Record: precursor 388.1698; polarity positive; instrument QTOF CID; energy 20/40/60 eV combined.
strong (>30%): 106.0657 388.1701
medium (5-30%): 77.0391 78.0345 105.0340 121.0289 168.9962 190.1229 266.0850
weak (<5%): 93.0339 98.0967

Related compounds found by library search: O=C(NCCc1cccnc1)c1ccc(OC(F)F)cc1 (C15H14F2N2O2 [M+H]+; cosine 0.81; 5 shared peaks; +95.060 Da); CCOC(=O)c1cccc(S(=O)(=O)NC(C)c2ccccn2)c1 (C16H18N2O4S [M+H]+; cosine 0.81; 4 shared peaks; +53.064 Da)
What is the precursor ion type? [M+H]+
Neutral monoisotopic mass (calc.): 387.1617
Candidate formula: C20H25N3O3S
Which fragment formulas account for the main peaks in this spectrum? 266.0850 C13H16NO3S+; 168.9962 C7H5O3S+; 106.0657 C7H8N+; 105.0340 C7H5O+; 78.0345 C5H4N+; 77.0391 C6H5+
What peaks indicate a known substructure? 105.0340 = benzoyl, 77.0391 = phenyl
Structure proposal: O=C(NCCc1ccccn1)c1cccc(S(=O)(=O)N2CCCCCC2)c1
What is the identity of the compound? 3-(azepane-1-sulfonyl)-N-[2-(pyridin-2-yl)ethyl]benzamide
